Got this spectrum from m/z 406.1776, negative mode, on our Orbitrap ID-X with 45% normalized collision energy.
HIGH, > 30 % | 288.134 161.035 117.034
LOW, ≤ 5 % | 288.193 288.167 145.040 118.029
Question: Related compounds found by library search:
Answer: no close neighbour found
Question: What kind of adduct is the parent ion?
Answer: [M-H]-
Question: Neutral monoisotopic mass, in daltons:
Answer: 407.1845
Question: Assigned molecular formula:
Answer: C23H25N3O4
Question: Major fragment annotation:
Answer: 288.134 C15H18N3O3-, 161.035 C8H5N2O2-, 117.034 C8H5O-
Question: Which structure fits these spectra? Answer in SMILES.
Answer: O=C(Nc1ccccc1C(=O)NCCCN1CCOCC1)c1cc2ccccc2o1
